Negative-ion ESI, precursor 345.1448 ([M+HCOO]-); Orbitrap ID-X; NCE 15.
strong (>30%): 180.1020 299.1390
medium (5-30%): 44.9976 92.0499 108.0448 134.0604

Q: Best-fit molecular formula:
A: C17H20N2O3
Q: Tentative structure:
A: CCOCCOc1ccccc1NC(=O)Nc1ccccc1
